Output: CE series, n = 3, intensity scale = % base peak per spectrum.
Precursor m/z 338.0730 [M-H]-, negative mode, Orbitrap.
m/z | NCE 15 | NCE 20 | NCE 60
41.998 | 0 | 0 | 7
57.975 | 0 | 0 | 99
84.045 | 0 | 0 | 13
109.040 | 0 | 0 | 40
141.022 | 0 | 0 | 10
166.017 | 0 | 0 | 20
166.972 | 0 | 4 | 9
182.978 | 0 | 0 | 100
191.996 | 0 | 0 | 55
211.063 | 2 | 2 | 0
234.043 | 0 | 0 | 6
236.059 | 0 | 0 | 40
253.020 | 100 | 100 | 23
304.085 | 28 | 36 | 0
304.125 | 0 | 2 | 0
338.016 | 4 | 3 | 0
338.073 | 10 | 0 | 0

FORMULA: C15H18ClN3O2S
SMILES: CCCC(=O)Nc1ccc(Cl)c(NC(=S)NC(=O)C2CC2)c1
